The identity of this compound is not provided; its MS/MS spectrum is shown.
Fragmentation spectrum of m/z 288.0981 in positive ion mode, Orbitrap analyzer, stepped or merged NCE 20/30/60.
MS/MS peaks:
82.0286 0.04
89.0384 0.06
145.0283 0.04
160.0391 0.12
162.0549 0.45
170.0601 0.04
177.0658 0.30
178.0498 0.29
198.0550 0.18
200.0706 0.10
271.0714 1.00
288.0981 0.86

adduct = [M+H]+
neutral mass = 287.0906
neutral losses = H3N (ammonia) to 271.0714
formula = C14H13N3O4
rdbe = 10
smiles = NCc1cccc2c1C(=O)N(C1CCC(=O)NC1=O)C2=O
name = 4-(aminomethyl)-2-(2,6-dioxopiperidin-3-yl)isoindoline-1,3-dione
